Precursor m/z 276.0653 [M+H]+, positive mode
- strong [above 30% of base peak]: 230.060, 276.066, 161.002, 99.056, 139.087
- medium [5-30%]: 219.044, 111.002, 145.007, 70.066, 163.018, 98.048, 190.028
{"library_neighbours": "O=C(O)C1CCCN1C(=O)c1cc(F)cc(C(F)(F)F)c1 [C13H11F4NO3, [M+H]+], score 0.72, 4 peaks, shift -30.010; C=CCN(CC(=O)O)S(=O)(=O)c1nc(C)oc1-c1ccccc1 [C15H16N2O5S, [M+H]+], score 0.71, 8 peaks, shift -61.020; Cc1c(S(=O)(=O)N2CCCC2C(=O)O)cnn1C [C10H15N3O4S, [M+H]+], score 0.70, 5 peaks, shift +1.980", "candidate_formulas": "C9H19ClFNOS2 (-0.1 ppm), C9H13N3O5S (+1.6 ppm), C10H9N7OS (-3.3 ppm), C7H10ClF4N5 (+7.0 ppm), C8H16Cl2FN3O2 (-8.5 ppm); 43 CHNOPSFCl formulas within 10 ppm", "formula": "C9H13N3O5S", "fragments": "230.060 C8H12N3O3S+, 219.044 C7H11N2O4S+, 161.002 C4H5N2O3S+, 145.007 C4H5N2O2S+, 99.056 C4H7N2O+", "groups": "carboxylic acid; sulfonamide", "smiles": "O=S(=O)(c1c(N)noc1C)N(CC=C)CC(=O)O", "instrument": "Bruker timsTOF Pro 2", "collision_energy": "stepped 20/40/60 eV", "ccs": "154.7"}
